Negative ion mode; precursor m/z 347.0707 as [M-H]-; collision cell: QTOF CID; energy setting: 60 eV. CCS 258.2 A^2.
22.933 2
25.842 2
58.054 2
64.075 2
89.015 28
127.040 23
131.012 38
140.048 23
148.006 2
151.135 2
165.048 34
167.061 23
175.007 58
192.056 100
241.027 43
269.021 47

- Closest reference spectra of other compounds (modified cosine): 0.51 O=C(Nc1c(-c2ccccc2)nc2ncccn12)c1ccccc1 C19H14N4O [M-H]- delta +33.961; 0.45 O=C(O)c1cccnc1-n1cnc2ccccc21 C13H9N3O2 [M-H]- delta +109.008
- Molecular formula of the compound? C19H13ClN4O
- Determine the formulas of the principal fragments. 269.021 C13H6ClN4O-, 241.027 C12H6ClN4-, 192.056 C12H6N3-
- Neutral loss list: C6H6 (benzene) to 269.021
- Name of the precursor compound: N-[2-(4-chlorophenyl)imidazo[1,2-a]pyrimidin-3-yl]benzamide
- Enter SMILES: O=C(Nc1c(-c2ccc(Cl)cc2)nc2ncccn12)c1ccccc1
